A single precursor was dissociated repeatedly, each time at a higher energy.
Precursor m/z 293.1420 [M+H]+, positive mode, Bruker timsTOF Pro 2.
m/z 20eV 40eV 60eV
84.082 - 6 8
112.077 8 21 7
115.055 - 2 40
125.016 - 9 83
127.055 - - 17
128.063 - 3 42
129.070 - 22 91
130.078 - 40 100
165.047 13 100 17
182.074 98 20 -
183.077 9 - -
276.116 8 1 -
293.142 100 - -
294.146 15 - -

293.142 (C16H22ClN2O+) is most intense at low collision energy but is overtaken by 130.078 (C10H10+) at high collision energy.
FORMULA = C16H21ClN2O
SMILES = NC1CCC(C(=O)N2CCCC2c2ccccc2Cl)C1
